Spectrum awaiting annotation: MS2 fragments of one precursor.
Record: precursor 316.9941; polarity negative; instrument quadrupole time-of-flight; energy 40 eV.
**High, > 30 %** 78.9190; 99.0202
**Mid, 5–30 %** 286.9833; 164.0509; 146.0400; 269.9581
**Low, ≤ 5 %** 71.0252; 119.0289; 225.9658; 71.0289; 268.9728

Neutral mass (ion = [M-H]-): 316.9941 + 1.0073 = 318.0014 Da.
Allowing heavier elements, C11H12BrFN2O3 fits at -0.5 ppm (RDBE 6).
Diagnostic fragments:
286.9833 C10H9BrFN2O2-, loss of formaldehyde (CH2O)
164.0509 C9H7FNO-, loss of C2H4BrNO2
146.0400 C9H5FN-, loss of C2H6BrNO3
99.0202 C3H3N2O2-, loss of C8H8BrFO
78.9190 Br-, loss of C11H11FN2O3; bromide
Output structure N(C(=O)c1cc(F)cc(Br)c1C)C(CO)C(N)=O, formula C11H12BrFN2O3.
